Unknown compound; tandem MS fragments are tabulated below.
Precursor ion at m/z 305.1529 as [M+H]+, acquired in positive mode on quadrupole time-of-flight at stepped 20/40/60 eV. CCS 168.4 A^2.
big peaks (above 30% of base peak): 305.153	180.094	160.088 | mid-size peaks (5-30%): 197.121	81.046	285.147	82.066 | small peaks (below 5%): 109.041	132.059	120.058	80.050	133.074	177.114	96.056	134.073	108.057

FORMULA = C14H17FN6O
GROUPS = amide, aniline nitrogen, pyrrolidine, pyrazole
SMILES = O=C(Cc1ccn[nH]1)NCC1CC(F)CN1c1cccnn1
